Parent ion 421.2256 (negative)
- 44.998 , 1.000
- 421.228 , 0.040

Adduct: [M+HCOO]-
Formula: C20H29FN4O2
Smiles: C(CNC(=O)NC1CCN(C(=O)c2ccccc2F)CC1)N1CCCCC1
Instrument: Orbitrap ID-X
Collision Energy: NCE 15
